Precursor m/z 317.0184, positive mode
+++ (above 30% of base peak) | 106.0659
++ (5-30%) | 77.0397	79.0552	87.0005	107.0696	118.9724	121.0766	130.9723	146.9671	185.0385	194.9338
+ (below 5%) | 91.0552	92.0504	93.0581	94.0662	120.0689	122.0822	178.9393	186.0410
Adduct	[M+H]+
Formula	C12H13ClN2O2S2
Fragments	194.9338 C5H4ClO2S2+; 185.0385 C7H9N2O2S+; 130.9723 C5H4ClS+; 121.0766 C7H9N2+; 118.9724 C4H4ClS+; 106.0659 C7H8N+; 94.0662 C6H8N+; 77.0397 C6H5+
Rdbe	7
Smiles	Cc1cccc(CNS(=O)(=O)c2cc(C)c(Cl)s2)n1
Instrument	Bruker timsTOF Pro 2
Collision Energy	40 eV
Ccs	169.8
